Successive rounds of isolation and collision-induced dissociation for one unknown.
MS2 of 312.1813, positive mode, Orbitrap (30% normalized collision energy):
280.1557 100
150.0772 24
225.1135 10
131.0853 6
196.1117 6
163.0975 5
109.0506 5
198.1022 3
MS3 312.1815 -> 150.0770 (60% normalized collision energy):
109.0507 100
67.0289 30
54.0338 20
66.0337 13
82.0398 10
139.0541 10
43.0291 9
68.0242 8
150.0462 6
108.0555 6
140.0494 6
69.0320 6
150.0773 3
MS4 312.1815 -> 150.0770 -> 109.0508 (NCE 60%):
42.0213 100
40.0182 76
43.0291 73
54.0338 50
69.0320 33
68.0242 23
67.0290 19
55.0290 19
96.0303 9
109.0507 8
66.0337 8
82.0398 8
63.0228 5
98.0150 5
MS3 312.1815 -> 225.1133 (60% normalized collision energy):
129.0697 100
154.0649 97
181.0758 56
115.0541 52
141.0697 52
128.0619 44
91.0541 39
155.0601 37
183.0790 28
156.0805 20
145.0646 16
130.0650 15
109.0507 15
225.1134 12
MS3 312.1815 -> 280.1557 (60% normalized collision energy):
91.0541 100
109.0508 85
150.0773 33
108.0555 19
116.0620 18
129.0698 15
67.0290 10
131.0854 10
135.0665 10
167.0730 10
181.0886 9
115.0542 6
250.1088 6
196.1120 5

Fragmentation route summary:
C17H22N5O+ -(C11H14O)-> C6H8N5+ -(C2H3N)-> C4H5N4+
C17H22N5O+ -(CH4O)-> C16H18N5+
Ion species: [M+H]+. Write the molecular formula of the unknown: C17H21N5O. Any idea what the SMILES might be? CCC(CNc1cc(C)nc2ncnn12)(OC)c1ccccc1.
